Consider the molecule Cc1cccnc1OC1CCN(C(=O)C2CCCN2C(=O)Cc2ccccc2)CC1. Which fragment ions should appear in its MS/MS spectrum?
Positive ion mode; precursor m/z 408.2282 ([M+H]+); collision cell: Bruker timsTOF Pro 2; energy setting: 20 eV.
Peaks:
m/z (Th),I
70.066,37
188.108,445
216.103,999
299.176,76
408.229,146
CCS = 191.9
